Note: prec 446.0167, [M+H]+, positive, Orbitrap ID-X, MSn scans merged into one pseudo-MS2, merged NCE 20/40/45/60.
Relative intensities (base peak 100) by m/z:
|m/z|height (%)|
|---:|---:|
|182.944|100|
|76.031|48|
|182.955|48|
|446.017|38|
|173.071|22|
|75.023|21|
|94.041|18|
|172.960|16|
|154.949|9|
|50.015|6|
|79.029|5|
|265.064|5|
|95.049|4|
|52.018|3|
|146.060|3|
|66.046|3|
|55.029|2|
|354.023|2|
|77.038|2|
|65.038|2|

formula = C19H16BrN3O3S
smiles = CCS(=O)(=O)c1ccc(-c2ccc(NC(=O)c3ccccc3Br)cc2)nn1
